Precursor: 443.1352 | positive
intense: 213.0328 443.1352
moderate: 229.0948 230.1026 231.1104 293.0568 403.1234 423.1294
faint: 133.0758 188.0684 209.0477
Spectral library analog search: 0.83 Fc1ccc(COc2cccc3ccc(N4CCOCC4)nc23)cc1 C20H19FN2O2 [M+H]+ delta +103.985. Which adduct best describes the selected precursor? [M+H]+. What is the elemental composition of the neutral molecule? C19H21F3N4O3S. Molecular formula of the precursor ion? C19H22F3N4O3S+. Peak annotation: 423.1294 C19H21F2N4O3S+, 403.1234 C19H20FN4O3S+, 293.0568 C11H12F3N2O2S+, 231.1104 C11H14F3N2+, 229.0948 C11H12F3N2+, 213.0328 C8H9N2O3S+, 188.0684 C9H9F3N+. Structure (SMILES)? N1(S(=O)(=O)c2cc3n(c2)CCCNC3=O)CCN(c2cccc(C(F)(F)F)c2)CC1. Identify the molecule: 8-({4-[3-(TRIFLUOROMETHYL)PHENYL]PIPERAZIN-1-YL}SULFONYL)-1H,2H,3H,4H,5H-PYRROLO[1,2-A][1,4]DIAZEPIN-1-ONE. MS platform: Orbitrap ID-X. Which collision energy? 20% (normalized).
